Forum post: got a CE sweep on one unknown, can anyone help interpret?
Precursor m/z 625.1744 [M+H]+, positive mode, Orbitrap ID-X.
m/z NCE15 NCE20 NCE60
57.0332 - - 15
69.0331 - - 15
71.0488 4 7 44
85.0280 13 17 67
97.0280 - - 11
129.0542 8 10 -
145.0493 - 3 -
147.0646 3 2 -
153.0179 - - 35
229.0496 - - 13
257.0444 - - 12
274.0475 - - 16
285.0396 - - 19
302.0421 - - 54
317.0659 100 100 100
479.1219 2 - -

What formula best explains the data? C28H32O16
Name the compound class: Phenylpropanoids and polyketides > Flavonoids > Flavonoid glycosides
Which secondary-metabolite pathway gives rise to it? Shikimates and Phenylpropanoids / Flavonoids / Flavonols
Identity: Isorhamnetin 3-neohesperidoside
Putative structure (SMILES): COc1cc(-c2oc3cc(O)cc(O)c3c(=O)c2OC2OC(CO)C(O)C(O)C2OC2OC(C)C(O)C(O)C2O)ccc1O
Which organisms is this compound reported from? Calendula officinalis, Zea mays
